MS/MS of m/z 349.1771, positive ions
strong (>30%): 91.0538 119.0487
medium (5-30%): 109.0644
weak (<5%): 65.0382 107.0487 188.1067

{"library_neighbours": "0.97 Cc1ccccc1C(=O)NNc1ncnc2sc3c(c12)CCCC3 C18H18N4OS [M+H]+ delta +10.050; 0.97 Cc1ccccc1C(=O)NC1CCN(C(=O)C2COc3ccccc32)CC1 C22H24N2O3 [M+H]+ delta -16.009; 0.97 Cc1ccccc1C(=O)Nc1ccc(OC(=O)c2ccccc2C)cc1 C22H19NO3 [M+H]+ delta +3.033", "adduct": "[M+H]+", "neutral_mass": "348.1699", "formula": "C19H20N6O", "fragments": "119.0487 C8H7O+; 91.0538 C7H7+", "groups": "amide, benzene ring, piperazine, pyrazole, pyrimidine", "smiles": "Cc1ccccc1C(=O)N1CCN(c2cc(-n3cccn3)ncn2)CC1", "instrument": "Orbitrap ID-X", "collision_energy": "NCE 60%"}
